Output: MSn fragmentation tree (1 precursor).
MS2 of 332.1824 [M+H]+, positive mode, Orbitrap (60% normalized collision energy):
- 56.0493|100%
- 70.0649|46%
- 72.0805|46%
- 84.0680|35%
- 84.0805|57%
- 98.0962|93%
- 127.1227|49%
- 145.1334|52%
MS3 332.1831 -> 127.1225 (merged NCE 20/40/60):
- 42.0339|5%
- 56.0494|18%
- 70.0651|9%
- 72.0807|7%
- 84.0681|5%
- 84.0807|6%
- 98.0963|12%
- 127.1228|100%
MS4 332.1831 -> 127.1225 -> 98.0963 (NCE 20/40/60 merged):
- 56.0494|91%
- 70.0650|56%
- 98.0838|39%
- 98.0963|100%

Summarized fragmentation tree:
C15H22N7O2+ -(C8H7N5O2)-> C7H15N2+ -(CH3N)-> C6H12N+
formula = C15H21N7O2
smiles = CC(O)CN1CCN(C(=O)Nc2ccc(-n3cnnn3)cc2)CC1
